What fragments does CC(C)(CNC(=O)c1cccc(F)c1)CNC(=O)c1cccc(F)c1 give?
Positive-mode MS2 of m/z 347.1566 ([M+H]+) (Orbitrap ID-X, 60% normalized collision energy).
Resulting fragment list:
123.024 (100%) C7H4FO+ | 113.039 (10%) | 207.129 (6%) C12H16FN2+ | 86.096 (4%) C5H12N+ | 69.070 (3%) C5H9+ | 140.050 (2%) C7H7FNO+
